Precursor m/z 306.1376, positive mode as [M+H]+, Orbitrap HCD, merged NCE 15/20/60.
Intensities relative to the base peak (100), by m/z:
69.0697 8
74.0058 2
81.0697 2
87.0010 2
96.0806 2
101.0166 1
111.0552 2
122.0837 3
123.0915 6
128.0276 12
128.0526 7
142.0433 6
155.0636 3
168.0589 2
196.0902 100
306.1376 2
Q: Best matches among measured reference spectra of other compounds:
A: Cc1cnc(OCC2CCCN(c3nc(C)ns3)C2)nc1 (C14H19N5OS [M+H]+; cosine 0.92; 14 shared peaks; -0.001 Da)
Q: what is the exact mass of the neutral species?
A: 305.1310
Q: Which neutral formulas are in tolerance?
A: C14H19N5OS (-2.3 ppm), C15H25Cl2NO (-3.3 ppm), C9H22F2N3O4P (-4.2 ppm), C10H22ClF2N3O3 (-4.8 ppm); 15 CHNOPSFCl formulas within 5 ppm
Q: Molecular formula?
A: C14H19N5OS
Q: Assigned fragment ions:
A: 196.0902 C9H14N3S+, 155.0636 C7H11N2S+, 142.0433 C5H8N3S+, 128.0276 C4H6N3S+, 123.0915 C7H11N2+, 69.0697 C5H9+
Q: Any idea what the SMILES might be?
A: Cc1ccc(OCC2CCN(c3nc(C)ns3)CC2)nn1
